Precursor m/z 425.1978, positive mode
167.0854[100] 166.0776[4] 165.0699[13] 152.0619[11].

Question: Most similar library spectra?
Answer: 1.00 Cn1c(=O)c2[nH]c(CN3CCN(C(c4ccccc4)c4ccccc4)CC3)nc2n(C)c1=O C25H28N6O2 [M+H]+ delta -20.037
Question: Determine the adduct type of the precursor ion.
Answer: [M+H]+
Question: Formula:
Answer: C26H24N4O2
Question: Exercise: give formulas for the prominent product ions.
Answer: 167.0854 C13H11+, 166.0776 C13H10+, 165.0699 C13H9+
Question: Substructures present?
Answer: amide; tertiary amine; benzene ring; piperazine
Question: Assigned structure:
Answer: O=C(c1n[nH]c(=O)c2ccccc12)N1CCN(C(c2ccccc2)c2ccccc2)CC1
Question: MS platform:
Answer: Orbitrap ID-X
Question: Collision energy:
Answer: merged NCE 15/20/60
